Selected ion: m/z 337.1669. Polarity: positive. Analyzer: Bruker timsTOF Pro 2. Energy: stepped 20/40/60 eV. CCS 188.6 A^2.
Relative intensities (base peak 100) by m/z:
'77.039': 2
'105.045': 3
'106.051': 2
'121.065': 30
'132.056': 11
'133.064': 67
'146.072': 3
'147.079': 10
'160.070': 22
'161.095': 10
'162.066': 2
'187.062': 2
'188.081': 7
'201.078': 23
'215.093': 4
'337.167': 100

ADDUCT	[M+H]+
NEUTRAL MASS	336.1586
PRECURSOR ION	C19H21N4O2+
FRAGMENTS	201.078 C10H9N4O+; 133.064 C9H9O+; 121.065 C8H9O+
DIAGNOSTIC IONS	121.065 = methoxybenzyl
FORMULA	C19H20N4O2
RDBE	12
GROUPS	amide, methoxy, benzene ring, pyridine, imidazole
SMILES	COc1ccc(CN(C(=O)c2cnc3c(c2)ncn3C)C2CC2)cc1
NAME	N-cyclopropyl-N-[(4-methoxyphenyl)methyl]-3-methyl-3H-imidazo[4,5-b]pyridine-6-carboxamide
